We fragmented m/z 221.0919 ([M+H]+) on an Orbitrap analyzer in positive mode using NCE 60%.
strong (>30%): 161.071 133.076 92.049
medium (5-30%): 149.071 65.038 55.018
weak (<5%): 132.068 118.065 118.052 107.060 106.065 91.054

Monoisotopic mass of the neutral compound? 220.0848. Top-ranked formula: C11H12N2O3. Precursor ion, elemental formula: C11H13N2O3+. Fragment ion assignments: 161.071 C9H9N2O+; 149.071 C8H9N2O+; 133.076 C8H9N2+; 55.018 C3H3O+. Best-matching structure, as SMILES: Cn1c(=O)n(CCC(=O)O)c2ccccc21.
